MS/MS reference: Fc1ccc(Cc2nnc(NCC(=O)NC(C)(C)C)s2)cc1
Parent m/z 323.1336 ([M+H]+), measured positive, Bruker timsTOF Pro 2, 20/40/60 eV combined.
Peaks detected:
83.029 22
109.046 932 C7H6F+
126.013 22
135.049 31
193.024 189 C9H6FN2S+
222.050 999 C10H9FN3S+
224.047 59
249.060 28 C11H10FN4S+
250.045 387 C11H9FN3OS+
252.042 27
267.071 539 C11H12FN4OS+
323.134 278 C15H20FN4OS+
Collision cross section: 183.3
